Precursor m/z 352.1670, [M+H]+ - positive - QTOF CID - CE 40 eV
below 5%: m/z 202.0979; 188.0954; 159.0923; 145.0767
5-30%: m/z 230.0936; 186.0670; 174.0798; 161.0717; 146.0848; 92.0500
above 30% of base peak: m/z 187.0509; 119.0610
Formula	C20H21N3O3
Smiles	Cc1ccn2c(=O)c(C(=O)NCCOc3c(C)cccc3C)cnc2c1
